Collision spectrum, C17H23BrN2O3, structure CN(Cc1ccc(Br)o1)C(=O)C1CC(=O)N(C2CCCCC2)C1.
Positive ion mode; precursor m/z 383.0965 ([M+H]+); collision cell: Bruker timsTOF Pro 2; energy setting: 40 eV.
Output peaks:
83.086; 0.11
84.044; 0.03
110.060; 0.08
112.112; 0.40
126.055; 0.15
130.949; 0.33
155.082; 0.12
158.944; 1.00
